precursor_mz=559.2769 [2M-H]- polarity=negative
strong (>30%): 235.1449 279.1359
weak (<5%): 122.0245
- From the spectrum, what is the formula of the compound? C14H20N2O4
- Can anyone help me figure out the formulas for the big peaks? 279.1359 C14H19N2O4-, 235.1449 C13H19N2O2-
- Which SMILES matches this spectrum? COC(CNC(=O)c1ccnc(C(=O)O)c1)C(C)(C)C
- What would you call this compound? 4-[(2-methoxy-3,3-dimethylbutyl)carbamoyl]pyridine-2-carboxylic acid
- Instrument: Bruker timsTOF Pro 2
- Collision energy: 20/40/60 eV combined
- Collision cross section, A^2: 239.5
